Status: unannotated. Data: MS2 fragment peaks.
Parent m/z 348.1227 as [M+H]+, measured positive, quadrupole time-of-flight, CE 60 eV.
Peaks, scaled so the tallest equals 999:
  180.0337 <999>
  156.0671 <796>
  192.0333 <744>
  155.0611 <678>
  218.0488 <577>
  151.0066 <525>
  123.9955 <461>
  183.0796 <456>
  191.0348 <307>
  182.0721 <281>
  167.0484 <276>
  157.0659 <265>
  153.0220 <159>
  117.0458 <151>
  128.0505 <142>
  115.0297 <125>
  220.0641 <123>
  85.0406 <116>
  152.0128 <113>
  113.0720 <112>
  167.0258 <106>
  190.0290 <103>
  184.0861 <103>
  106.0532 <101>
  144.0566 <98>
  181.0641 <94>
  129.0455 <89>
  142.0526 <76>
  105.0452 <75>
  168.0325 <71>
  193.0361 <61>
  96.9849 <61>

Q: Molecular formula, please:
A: C16H18ClN5O2
Q: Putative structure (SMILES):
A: CCn1cc(OC2CN(c3nc(C)c(C#N)cc3Cl)CC2O)cn1
Q: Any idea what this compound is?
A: 5-chloro-6-[(3R,4R)-3-[(1-ethyl-1H-pyrazol-4-yl)oxy]-4-hydroxypyrrolidin-1-yl]-2-methylpyridine-3-carbonitrile
